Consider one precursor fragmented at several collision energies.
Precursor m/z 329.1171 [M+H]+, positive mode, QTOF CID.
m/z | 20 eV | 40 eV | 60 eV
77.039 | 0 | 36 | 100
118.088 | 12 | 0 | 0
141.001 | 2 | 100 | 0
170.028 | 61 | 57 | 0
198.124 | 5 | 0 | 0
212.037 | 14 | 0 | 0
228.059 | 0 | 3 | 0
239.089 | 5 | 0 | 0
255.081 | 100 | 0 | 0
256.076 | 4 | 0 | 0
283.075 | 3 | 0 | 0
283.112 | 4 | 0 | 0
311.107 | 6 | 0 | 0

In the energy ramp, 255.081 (C11H15N2O3S+) starts as the base peak and 77.039 (C6H5+) ends as it.
{"formula": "C14H20N2O5S", "smiles": "CCOC(=O)C(C)NC(=O)CCNS(=O)(=O)c1ccccc1"}
